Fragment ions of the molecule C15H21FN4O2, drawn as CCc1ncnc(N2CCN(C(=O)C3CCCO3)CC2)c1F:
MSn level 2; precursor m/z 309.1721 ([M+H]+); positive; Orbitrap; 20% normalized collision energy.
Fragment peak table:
m/e;I(rel) [%]
309.1742;100
211.1365;17
71.0493;13
